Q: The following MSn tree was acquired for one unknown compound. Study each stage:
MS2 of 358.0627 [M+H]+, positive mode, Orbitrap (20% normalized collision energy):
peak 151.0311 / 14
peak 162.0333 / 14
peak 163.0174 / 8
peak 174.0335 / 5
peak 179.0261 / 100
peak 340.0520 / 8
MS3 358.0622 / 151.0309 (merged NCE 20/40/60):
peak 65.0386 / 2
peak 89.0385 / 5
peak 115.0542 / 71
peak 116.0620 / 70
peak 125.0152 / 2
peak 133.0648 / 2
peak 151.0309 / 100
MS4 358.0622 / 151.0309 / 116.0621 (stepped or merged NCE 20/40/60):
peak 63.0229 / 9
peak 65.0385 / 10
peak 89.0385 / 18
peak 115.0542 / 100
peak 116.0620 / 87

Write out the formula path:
C14H17ClN3O4S+, minus C5H9N3O4S gives C9H8Cl+, minus Cl gives C9H8+
1. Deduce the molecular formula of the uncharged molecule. C14H16ClN3O4S
2. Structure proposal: Cn1cnc(S(=O)(=O)NCC(Cc2ccccc2Cl)C(=O)O)c1
